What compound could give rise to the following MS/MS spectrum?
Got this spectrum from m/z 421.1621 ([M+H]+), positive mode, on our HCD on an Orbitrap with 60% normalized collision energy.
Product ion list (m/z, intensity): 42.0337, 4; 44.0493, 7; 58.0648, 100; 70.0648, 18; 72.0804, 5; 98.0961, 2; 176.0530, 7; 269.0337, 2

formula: C21H28N2O3S2
smiles: CN1CCC(O)(c2ccsc2C(=O)c2sccc2C2(O)CCN(C)CC2)CC1
